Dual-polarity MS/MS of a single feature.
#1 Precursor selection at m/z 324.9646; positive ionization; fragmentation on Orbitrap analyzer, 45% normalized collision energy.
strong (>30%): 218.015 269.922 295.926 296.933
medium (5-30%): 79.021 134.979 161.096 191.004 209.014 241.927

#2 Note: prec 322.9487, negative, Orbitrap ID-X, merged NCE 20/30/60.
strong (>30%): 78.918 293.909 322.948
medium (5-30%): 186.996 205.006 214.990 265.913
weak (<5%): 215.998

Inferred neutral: 323.9573 from 324.9646 as [M+H]+, 323.9560 from 322.9487 as [M-H]-
- Which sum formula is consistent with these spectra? C12H9BrN2O2S
- Annotated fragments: from the [M-H]- precursor, 293.909 C10H3BrN2O2S-, 265.913 C9H3BrN2OS-, 214.990 C10H3N2O2S-, 186.996 C9H3N2OS-, 78.918 Br-
- Structural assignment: CCOc1c(Br)ccc2c1sc1nc[nH]c(=O)c12
